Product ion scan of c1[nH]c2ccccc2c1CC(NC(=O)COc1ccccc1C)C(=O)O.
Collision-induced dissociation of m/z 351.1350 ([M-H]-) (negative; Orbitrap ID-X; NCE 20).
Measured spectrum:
41.998:4% CNO-
107.049:71% C7H7O-
114.019:78% C4H4NO3-
116.050:6% C8H6N-
157.076:9% C10H9N2-
159.092:4% C10H11N2-
164.070:18% C9H10NO2-
199.086:7% C12H11N2O-
203.081:20% C11H11N2O2-
222.075:50% C11H12NO4-
243.076:47% C13H11N2O3-
351.133:100% C20H19N2O4-
